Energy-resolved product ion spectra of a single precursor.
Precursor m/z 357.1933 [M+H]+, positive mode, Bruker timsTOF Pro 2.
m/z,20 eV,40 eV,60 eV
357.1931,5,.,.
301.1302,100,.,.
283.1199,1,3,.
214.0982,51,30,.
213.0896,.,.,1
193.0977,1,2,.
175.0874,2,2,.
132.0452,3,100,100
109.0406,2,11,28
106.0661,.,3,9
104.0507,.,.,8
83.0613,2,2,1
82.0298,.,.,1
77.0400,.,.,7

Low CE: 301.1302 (C15H17N4O3+) most intense. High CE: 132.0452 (C8H6NO+) most intense.
1. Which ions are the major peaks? 301.1302 C15H17N4O3+, 214.0982 C12H12N3O+, 132.0452 C8H6NO+, 109.0406 C5H5N2O+
2. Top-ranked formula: C19H24N4O3
3. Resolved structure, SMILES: Cc1c(C(=O)Nc2cccc(CN3CCOC3=O)c2)cnn1C(C)(C)C
